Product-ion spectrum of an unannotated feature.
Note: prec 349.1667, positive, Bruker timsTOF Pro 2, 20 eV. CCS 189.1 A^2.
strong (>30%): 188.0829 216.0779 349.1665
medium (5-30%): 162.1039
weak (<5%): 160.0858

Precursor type [M+H]+; M(neutral) = 349.1667 - 1.0073 = 348.1594 Da.
At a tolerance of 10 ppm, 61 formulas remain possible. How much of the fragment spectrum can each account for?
C13H20N10S +0.3 ppm, 100%
C15H23F3N4S -0.4 ppm, 100%
C20H20N4O2 +2.3 ppm, 100%
C15H21ClN8 +4.7 ppm, 100%
Fragments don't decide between C20H20N4O2 and C13H20N10S here. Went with C20H20N4O2 (+2.3 ppm, RDBE 13).
Identify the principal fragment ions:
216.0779 C11H10N3O2+, loss of C9H11N
188.0829 C10H10N3O+, loss of C10H11NO
162.1039 C9H12N3+, loss of C11H9NO2
Confirmed: N#CCCN(Cc1ccccn1)C(=O)C(=O)Nc1ccc2c(c1)CCC2 (C20H20N4O2).
